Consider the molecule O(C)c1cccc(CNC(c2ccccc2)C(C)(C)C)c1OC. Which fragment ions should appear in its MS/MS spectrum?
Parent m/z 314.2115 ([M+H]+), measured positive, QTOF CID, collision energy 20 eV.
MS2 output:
over 30%: m/z 105.071 [C8H9+]; 147.117 [C11H15+]; 151.076 [C9H11O2+]; 314.212 [C20H28NO2+]
5 to 30%: m/z 91.055 [C7H7+]; 136.053 [C8H8O2+]; 168.102 [C9H14NO2+]
CCS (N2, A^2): 174.7
